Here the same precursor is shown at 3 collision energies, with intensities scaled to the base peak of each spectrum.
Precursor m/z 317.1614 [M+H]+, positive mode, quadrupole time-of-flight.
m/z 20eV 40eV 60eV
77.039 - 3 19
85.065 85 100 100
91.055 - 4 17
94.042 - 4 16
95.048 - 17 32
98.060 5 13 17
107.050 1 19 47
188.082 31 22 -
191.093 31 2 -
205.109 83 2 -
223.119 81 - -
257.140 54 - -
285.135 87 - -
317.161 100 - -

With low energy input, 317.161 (C16H21N4O3+) is the prominent product ion; with high energy input, 85.065 (C5H9O+) is.
- Which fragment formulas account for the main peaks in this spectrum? 285.135 C15H17N4O2+; 257.140 C14H17N4O+; 223.119 C10H15N4O2+; 205.109 C10H13N4O+; 191.093 C9H11N4O+; 188.082 C10H10N3O+; 107.050 C7H7O+; 98.060 C5H8NO+
- Elemental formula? C16H20N4O3
- Structure, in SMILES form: c1ccccc1OCc1n[nH]c(CNC(=O)C2(OC)CCC2)n1
